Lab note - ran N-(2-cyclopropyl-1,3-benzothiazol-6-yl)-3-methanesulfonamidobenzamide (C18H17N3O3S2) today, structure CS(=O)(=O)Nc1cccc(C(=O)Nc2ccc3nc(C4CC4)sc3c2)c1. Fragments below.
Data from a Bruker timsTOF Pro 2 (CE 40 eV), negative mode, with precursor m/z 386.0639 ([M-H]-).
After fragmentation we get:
strong (>30%): 279.061 280.068 307.079 308.086 386.065
medium (5-30%): 76.971 91.043 306.071
